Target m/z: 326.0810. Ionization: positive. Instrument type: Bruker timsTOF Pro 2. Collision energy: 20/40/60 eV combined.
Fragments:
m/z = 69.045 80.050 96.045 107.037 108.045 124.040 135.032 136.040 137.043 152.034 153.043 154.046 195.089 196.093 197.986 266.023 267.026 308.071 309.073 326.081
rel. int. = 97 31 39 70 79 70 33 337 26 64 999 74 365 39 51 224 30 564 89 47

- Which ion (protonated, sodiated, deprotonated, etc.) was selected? [M+H]+
- Write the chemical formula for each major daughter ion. 308.071 C13H14N3O4S+; 266.023 C10H8N3O4S+; 136.040 C7H6NO2+
- Composition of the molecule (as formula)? C13H15N3O5S
- How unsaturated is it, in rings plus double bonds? 8
- Please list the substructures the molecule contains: carboxylic acid, aniline nitrogen, sulfonamide, benzene ring, imidazole
- Annotated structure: CCCOc1ccc(C(=O)O)cc1NS(=O)(=O)c1ncc[nH]1
- Identified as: 3-(1H-imidazole-2-sulfonamido)-4-propoxybenzoic acid
